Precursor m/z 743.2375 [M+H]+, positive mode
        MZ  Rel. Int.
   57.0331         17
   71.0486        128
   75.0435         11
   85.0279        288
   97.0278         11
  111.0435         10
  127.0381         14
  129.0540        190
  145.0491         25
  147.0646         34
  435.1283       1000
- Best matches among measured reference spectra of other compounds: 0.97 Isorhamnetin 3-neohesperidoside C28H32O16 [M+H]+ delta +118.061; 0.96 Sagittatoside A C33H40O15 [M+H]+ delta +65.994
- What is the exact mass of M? 742.2320
- Suggest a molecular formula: C33H42O19
- Determine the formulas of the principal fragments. 435.1283 C21H23O10+; 129.0540 C6H9O3+; 85.0279 C4H5O2+
- Compound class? Flavonoid glycosides
- Functional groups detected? phenol; alcohol; glycoside; benzene ring
- Tentative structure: CC1OC(OCC2OC(Oc3c(-c4ccc(OCCO)c(OCCO)c4)oc4cc(OCCO)cc(O)c4c3=O)C(O)C(O)C2O)C(O)C(O)C1O
- Compound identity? Troxerutin
- MS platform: Orbitrap ID-X
- Collision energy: NCE 20
